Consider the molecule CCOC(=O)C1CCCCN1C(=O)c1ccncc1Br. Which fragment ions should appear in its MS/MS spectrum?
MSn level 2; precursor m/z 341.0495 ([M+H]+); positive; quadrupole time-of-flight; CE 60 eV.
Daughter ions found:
strong (>30%): 157.961
medium (5-30%): 78.035 79.042 84.082 128.071 156.953
weak (<5%): 82.066 173.956 183.940 201.950
Collision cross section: 171.9
